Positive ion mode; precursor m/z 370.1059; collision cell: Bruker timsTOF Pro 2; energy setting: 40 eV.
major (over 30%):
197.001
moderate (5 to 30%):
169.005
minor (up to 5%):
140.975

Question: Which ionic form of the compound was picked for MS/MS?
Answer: [M+H]+
Question: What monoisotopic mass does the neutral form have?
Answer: 369.0979
Question: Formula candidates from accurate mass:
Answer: C17H20ClNO6 (+1.9 ppm), C11H22ClF2NO8 (-4.3 ppm), C13H22ClFN3O4P (-9.3 ppm); 123 CHNOPSFCl formulas within 10 ppm
Question: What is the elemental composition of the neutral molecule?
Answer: C17H20ClNO6
Question: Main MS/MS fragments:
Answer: 197.001 C9H6ClO3+; 169.005 C8H6ClO2+; 140.975 C6H2ClO2+
Question: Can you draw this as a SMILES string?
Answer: O=C(O)CCN(C(=O)c1cc(Cl)c2c(c1)OCCO2)C1CCOCC1
